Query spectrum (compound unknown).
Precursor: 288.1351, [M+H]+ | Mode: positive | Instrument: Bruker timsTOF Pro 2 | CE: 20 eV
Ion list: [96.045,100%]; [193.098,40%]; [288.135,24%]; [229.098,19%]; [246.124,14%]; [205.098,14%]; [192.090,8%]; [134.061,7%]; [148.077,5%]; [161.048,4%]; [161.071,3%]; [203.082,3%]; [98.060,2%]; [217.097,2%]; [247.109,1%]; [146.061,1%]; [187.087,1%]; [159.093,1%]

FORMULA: C15H17N3O3
SMILES: CNC(=O)C1CN(Cc2cnc(C)o2)c2ccccc2O1
NAME: N-methyl-4-[(2-methyl-1,3-oxazol-5-yl)methyl]-3,4-dihydro-2H-1,4-benzoxazine-2-carboxamide
